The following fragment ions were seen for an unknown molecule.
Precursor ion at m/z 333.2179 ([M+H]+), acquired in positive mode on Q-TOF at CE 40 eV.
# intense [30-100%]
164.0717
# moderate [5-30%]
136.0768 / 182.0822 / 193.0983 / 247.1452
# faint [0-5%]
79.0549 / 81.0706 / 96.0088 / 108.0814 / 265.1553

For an [M+H]+ ion, the uncharged species has mass 333.2179 - 1.0073 = 332.2106 Da.
10 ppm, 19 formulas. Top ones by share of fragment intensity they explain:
C12H28N8OS -0.2 ppm, 98%
C16H29FN2O4 -1.5 ppm, 100%
C19H28N2O3 +1.9 ppm, 100%
C14H29ClN6O +4.5 ppm, 93%
Tied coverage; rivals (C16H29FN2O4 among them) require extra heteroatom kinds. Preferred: C19H28N2O3, +1.9 ppm, RDBE 7.
Peak-by-peak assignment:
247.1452 C14H19N2O2+, loss of C5H10O
193.0983 C10H13N2O2+, loss of C9H16O
164.0717 C9H10NO2+, loss of C10H19NO
136.0768 C8H10NO+, loss of C11H19NO2
81.0706 C6H9+, loss of C13H20N2O3
Which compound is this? 1-(2-cyclopentyl-1,3-oxazole-4-carbonyl)-4-(cyclopentyloxy)piperidine, C19H28N2O3, SMILES O=C(c1coc(C2CCCC2)n1)N1CCC(OC2CCCC2)CC1.
